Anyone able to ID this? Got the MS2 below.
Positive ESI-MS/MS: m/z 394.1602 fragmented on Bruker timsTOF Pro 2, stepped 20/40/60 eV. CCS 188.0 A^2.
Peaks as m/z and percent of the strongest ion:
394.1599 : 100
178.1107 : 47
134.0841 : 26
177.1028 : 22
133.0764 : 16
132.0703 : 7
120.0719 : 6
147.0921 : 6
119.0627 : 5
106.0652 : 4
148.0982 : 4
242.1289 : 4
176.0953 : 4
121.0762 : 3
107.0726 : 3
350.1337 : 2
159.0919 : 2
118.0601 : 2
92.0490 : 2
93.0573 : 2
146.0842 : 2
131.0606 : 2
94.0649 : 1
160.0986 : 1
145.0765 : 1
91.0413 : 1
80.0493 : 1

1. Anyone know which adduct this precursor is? [M+H]+
2. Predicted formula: C17H18F3N7O
3. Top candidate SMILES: Cc1cc(NCc2ccnc(N3CCOCC3)c2)n2nc(C(F)(F)F)nc2n1
